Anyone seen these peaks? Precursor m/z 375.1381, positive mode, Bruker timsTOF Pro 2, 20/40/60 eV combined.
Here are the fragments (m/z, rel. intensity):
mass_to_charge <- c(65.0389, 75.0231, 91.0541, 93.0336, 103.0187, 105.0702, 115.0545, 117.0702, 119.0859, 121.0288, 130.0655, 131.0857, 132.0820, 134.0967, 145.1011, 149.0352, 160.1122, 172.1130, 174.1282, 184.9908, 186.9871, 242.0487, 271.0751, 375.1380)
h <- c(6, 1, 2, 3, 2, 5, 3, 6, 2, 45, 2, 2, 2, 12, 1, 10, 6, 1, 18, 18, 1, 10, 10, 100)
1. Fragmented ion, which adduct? [M+H]+
2. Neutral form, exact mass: 374.1300
3. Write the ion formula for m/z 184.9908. C7H5O4S+
4. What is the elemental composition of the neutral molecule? C19H22N2O4S
5. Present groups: carboxylic acid, tertiary amine, sulfonamide, benzene ring
6. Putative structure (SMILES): CC(CNS(=O)(=O)c1ccc(C(=O)O)cc1)N1CCc2ccccc2C1
